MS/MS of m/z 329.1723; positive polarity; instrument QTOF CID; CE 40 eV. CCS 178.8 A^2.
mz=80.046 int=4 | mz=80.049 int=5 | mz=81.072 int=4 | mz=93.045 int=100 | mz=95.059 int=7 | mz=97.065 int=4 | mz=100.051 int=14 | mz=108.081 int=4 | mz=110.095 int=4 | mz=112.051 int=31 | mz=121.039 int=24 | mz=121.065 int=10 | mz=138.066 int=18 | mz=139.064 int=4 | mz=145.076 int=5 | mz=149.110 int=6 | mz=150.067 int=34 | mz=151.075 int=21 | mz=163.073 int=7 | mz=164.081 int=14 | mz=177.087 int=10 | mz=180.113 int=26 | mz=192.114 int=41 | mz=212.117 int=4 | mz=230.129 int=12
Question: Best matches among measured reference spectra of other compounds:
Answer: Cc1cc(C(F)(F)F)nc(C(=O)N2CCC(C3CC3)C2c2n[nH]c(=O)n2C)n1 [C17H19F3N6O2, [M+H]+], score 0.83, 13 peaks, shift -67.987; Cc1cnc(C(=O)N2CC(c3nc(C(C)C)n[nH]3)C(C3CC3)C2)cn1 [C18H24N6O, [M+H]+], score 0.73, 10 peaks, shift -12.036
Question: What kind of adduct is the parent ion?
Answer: [M+H]+
Question: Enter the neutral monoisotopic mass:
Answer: 328.1648
Question: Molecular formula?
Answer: C16H20N6O2
Question: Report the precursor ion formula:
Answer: C16H21N6O2+
Question: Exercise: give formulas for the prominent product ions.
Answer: 192.114 C10H14N3O+; 180.113 C9H14N3O+; 150.067 C7H8N3O+; 112.051 C4H6N3O+; 93.045 C5H5N2+
Question: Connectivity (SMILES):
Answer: Cc1ccnc(C(=O)N2CCC(C3CC3)C2c2n[nH]c(=O)n2C)n1
Question: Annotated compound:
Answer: 3-[3-cyclopropyl-1-(4-methylpyrimidine-2-carbonyl)pyrrolidin-2-yl]-4-methyl-4,5-dihydro-1H-1,2,4-triazol-5-one
